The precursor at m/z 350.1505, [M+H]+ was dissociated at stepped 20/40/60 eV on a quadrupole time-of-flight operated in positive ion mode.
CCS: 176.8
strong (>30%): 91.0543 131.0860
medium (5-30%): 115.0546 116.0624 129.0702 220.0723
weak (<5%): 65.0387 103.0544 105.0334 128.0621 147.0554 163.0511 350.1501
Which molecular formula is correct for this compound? C20H19N3O3. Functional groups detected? amide; benzene ring. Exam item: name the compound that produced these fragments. N-[cyclopropyl(phenyl)methyl]-2-[3-(1,3,4-oxadiazol-2-yl)phenoxy]acetamide. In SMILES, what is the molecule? O=C(COc1cccc(-c2nnco2)c1)NC(c1ccccc1)C1CC1.
